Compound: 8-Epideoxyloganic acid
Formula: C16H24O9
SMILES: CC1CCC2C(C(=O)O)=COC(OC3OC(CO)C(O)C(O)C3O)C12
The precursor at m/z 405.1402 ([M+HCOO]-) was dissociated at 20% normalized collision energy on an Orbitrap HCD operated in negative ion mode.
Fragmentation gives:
above 30% of base peak: 359.1337
5-30%: 153.0913 / 197.0809
